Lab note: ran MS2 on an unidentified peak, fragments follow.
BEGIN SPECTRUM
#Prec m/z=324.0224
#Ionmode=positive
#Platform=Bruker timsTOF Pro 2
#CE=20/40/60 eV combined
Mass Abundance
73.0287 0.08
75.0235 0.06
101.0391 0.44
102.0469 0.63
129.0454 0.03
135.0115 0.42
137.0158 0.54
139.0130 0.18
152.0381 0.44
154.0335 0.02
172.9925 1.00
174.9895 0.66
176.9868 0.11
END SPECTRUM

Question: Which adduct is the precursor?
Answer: [M+H]+
Question: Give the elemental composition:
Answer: C12H15Cl2NO3S
Question: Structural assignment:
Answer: c1ccc(Cl)c(Cl)c1C(C)NC(=O)CCS(C)(=O)=O
